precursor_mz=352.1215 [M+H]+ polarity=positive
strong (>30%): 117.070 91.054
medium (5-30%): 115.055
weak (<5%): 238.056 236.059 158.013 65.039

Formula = C20H18ClN3O
Smiles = O=c1c(Cl)c(NC2CCc3ccccc32)cnn1Cc1ccccc1
Instrument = Bruker timsTOF Pro 2
Collision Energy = 40 eV
Ccs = 185.6
